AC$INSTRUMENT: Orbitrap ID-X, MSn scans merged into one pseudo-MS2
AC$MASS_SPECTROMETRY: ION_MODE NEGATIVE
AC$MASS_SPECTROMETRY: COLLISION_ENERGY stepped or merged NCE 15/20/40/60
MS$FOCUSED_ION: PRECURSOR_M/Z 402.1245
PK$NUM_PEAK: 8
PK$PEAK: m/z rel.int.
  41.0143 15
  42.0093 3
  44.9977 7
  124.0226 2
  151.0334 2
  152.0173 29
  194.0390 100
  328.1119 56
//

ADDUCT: [M+HCOO]-
CANDIDATE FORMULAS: C17H25ClNO3P (+0.7 ppm), C25H15N3 (-0.8 ppm), C17H19N5O2S (+1.0 ppm), C14H23ClF3N3S (+2.7 ppm), C13H27NO6S2 (-4.7 ppm); 35 CHNOPSFCl formulas within 5 ppm
FORMULA: C17H19N5O2S
FRAGMENTS: 152.0173 C7H6NOS-
RDBE: 11
GROUPS: amide, methoxy, benzene ring, thiophene
SMILES: COc1ccc(CCNC(=O)c2c(-n3cnnn3)sc(C)c2C)cc1
